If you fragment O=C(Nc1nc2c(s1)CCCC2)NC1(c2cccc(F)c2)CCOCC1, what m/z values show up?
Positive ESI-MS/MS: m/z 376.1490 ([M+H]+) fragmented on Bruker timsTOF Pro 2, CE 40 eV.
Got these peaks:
109.0458 12
123.0613 5
127.0337 3
135.0612 6
146.0538 4
149.0771 19
155.0648 100
161.0773 9
179.0877 4
181.0439 35
198.0705 18
